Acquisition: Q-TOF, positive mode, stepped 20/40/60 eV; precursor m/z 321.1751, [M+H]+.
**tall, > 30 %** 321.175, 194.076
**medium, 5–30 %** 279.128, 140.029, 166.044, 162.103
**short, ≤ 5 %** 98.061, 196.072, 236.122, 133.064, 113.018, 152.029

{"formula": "C16H24N4OS", "smiles": "C1(N2CCCC2=O)CCCN(c2ccc(SC(C)C)nn2)C1", "name": "1-{1-[6-(propan-2-ylsulfanyl)pyridazin-3-yl]piperidin-3-yl}pyrrolidin-2-one"}
